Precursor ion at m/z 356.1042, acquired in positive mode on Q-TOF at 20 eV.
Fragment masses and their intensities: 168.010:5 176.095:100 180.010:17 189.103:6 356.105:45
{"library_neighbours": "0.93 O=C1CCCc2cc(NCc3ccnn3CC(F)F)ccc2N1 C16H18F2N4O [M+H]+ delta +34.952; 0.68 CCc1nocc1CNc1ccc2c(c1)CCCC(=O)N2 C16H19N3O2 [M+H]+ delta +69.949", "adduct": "[M+H]+", "neutral_mass": "355.0966", "formula": "C16H16F3N3OS", "fragments": "189.103 C11H13N2O+, 180.010 C6H5F3NS+, 176.095 C10H12N2O+", "smiles": "FC(F)(F)Cc1ncc(CNc2ccc3c(c2)CCCC(=O)N3)s1", "name": "7-({[2-(2,2,2-trifluoroethyl)-1,3-thiazol-5-yl]methyl}amino)-2,3,4,5-tetrahydro-1H-1-benzazepin-2-one"}
